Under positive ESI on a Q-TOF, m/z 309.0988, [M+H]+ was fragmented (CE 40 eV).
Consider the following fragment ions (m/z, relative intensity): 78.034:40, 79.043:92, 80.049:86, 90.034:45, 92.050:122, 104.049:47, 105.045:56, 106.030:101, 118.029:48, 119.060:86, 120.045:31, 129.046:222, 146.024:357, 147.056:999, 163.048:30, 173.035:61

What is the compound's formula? C16H12N4O3. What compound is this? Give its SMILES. NC(=O)c1ccc(NC(=O)c2cc(-c3cccnc3)on2)cc1. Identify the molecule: N-(4-carbamoylphenyl)-5-(pyridin-3-yl)-1,2-oxazole-3-carboxamide.
